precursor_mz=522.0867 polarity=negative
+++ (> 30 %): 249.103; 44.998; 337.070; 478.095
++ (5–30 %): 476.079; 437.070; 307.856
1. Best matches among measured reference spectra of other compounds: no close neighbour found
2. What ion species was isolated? [M+HCOO]-
3. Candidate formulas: C21H15F4N5O2S (+0.5 ppm), C16H16ClF4N9S (+2.3 ppm), C17H24Cl2F3N3O3S (+3.7 ppm), C13H14ClF6N9O2 (+4.6 ppm); 203 CHNOPSFCl formulas within 5 ppm
4. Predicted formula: C21H15F4N5O2S
5. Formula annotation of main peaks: 478.095 C21H16F4N5O2S-; 476.079 C21H14F4N5O2S-; 437.070 C19H13F4N4O2S-
6. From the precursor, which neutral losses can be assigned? CH2O2 (formic acid from the adduct) to 476.079
7. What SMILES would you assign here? CNC(=O)c1ccc(N2C(=S)N(c3cnc(C#N)c(C(F)(F)F)c3)C(=O)C23CCC3)cc1F
8. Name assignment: apalutamide
9. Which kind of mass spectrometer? Orbitrap ID-X
10. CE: NCE 15%
